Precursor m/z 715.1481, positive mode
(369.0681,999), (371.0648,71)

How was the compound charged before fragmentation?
[2M+Na]+
Formula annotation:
C17H15FN2O3S
MS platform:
Bruker timsTOF Pro 2
Energy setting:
20 eV
CCS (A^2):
255.3
